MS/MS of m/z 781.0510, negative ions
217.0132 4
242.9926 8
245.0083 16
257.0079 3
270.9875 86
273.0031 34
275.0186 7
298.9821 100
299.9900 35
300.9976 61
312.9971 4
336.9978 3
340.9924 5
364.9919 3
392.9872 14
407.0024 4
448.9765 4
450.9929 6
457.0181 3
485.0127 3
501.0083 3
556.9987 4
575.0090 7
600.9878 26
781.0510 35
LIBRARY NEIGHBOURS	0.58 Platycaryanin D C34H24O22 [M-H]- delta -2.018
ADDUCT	[M-H]-
FORMULA	C34H22O22
CLASS	Hydrolyzable tannins
NP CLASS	Shikimates and Phenylpropanoids; Phenolic acids (C6-C1)
GROUPS	lactone, phenol, alcohol, benzene ring
NAME	Punicalin
SMILES	c1(O)c(O)cc2c(c1O)-c1c(O)c(O)c3oc(=O)c4c(c(O)c(O)c5oc(=O)c1c3c54)-c1c(cc(O)c(O)c1O)C(=O)OCC1OC(O)C(O)C(O)C1OC2=O
REPORTED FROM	Punica granatum, Terminalia catappa, Terminalia chebula, Terminalia arjuna and 2 more
INSTRUMENT	Orbitrap ID-X
COLLISION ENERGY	stepped or merged NCE 20/45/60
